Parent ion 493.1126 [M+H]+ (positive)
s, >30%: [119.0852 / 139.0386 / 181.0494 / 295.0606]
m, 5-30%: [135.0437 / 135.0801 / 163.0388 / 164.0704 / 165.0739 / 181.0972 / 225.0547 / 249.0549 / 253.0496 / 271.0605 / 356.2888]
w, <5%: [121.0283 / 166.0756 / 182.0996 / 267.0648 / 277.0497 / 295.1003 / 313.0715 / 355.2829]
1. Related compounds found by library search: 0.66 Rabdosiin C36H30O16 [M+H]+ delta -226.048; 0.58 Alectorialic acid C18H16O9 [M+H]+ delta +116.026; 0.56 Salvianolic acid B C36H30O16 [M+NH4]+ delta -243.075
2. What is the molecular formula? C26H20O10
3. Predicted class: Phenylpropanoids and polyketides / 2-arylbenzofuran flavonoids
4. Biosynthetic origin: Shikimates and Phenylpropanoids > Lignans
5. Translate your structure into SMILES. O=C(C=Cc1ccc(O)c2oc(-c3ccc(O)c(O)c3)cc12)OC(Cc1ccc(O)c(O)c1)C(=O)O
6. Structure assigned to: Salvianolic acid C
7. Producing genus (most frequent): Salvia
8. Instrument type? Orbitrap ID-X
9. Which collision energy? NCE 30%
